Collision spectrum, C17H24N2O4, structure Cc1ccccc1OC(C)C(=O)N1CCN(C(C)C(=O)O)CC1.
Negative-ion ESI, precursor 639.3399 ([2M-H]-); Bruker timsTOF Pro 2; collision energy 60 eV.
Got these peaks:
TALL (>30%): m/z 107.0500 [C7H7O-] 319.1662 [C17H23N2O4-]
MEDIUM (5-30%): m/z 157.0980 [C7H13N2O2-] 203.1553 [C13H19N2-]
SHORT (<5%): m/z 168.1268 [C9H16N2O-] 175.1239 [C11H15N2-] 211.1090 [C10H15N2O3-]
